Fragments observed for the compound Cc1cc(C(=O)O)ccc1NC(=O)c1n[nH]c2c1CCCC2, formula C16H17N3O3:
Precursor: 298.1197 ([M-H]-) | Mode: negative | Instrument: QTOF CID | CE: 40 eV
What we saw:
moz <- c(93.0462, 106.0668, 117.0456, 119.0616, 121.0772, 132.0457, 150.0555, 164.0855, 176.0338, 211.1246, 254.1291, 255.1143)
RelativeIntensity <- c(0.06, 1.00, 0.04, 0.25, 1.00, 0.51, 0.44, 0.04, 0.03, 0.49, 0.20, 0.03)
annotation <- c("C5H5N2-", "C7H8N-", "C7H5N2-", "C7H7N2-", "C7H9N2-", "C8H6NO-", "C8H8NO2-", NA, "C9H6NO3-", NA, "C15H16N3O-", NA)
Ion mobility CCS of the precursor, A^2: 173.3
